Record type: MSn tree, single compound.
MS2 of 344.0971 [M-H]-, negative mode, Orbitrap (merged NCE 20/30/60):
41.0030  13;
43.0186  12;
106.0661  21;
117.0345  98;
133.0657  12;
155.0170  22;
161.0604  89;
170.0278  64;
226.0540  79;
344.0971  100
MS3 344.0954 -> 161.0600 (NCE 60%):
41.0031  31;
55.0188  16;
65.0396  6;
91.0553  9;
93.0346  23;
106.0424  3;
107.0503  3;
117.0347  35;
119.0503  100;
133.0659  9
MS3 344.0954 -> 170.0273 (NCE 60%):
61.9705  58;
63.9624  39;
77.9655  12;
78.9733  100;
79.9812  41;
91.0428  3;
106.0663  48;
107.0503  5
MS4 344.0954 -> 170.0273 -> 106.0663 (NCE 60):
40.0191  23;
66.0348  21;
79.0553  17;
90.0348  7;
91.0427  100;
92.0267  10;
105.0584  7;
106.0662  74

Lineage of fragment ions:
C18H18NO4S- -(C8H9NO2S)-> C10H9O2-
C18H18NO4S- -(C11H10O2)-> C7H8NO2S-
Formula: C18H19NO4S
Smiles: Cc1cccc(S(=O)(=O)NCCC(O)c2cc3ccccc3o2)c1
